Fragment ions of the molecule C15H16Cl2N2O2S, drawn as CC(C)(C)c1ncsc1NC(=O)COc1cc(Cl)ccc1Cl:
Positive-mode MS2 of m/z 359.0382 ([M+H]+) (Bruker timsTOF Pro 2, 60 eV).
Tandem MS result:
m/e:
69.0451, 86.0060, 112.0217, 113.0171, 113.0296, 114.0248, 115.0206, 139.0331, 141.0119, 141.0485, 153.0487, 154.0594, 155.0638, 169.0795, 183.0585
rel. int.:
7, 14, 9, 100, 19, 88, 11, 4, 6, 21, 6, 8, 15, 12, 7
